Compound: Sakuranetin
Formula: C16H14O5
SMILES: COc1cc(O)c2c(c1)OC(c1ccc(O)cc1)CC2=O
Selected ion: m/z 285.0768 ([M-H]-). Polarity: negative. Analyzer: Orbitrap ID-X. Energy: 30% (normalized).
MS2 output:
65.0029(5)
93.0343(21) = C6H5O-
97.0294(5) = C5H5O2-
119.0500(87) = C8H7O-
165.0192(100) = C8H5O4-
285.0768(13) = C16H13O5-
